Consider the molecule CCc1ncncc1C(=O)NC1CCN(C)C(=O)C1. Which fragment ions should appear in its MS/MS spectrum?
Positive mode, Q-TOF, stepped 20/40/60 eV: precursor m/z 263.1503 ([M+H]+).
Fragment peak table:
112.077 100 C6H10NO+
135.056 6 C7H7N2O+
263.150 4 C13H19N4O2+
Ion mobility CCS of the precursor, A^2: 162.7
